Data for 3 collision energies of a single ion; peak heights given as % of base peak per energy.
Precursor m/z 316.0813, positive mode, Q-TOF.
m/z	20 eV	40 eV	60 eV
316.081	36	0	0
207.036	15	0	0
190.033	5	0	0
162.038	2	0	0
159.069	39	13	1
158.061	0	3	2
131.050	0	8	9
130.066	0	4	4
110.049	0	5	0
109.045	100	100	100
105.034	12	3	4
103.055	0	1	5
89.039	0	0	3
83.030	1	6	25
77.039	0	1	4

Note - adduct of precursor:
[M+H]+
Formula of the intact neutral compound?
C17H14FNO2S
Molecule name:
3-{[(3-fluorophenyl)methanesulfinyl]methyl}-5-phenyl-1,2-oxazole
Inferred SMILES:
O=S(Cc1cccc(F)c1)Cc1cc(-c2ccccc2)on1
